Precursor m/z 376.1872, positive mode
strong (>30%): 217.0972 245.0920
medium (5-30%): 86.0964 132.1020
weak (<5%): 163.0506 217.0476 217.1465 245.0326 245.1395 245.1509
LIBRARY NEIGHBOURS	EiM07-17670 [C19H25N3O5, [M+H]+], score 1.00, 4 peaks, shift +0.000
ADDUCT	[M+H]+
NEUTRAL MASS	375.1794
FORMULA	C19H25N3O5
PRECURSOR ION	C19H26N3O5+
CLASS	Organic acids and derivatives > Carboxylic acids and derivatives
GROUPS	carboxylic acid, amide, benzene ring, pyrimidine
SMILES	CCC(C)C(NC(=O)C(C(C)C)n1c(=O)[nH]c2ccccc2c1=O)C(=O)O
NAME	EiM07-17671
INSTRUMENT	Orbitrap ID-X
COLLISION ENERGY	NCE 20
